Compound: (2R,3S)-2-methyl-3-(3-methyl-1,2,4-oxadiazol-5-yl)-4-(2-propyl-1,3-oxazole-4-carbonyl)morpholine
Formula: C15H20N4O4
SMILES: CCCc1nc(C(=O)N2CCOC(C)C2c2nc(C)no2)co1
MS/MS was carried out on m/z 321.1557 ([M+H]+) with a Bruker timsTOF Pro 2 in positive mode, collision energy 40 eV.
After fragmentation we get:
strong (>30%): 138.056 [C7H8NO2+]
medium (5-30%): 110.061 [C6H8NO+] 152.071 [C8H10NO2+]
weak (<5%): 99.068 139.087 [C7H11N2O+] 156.066 237.124 [C12H17N2O3+]
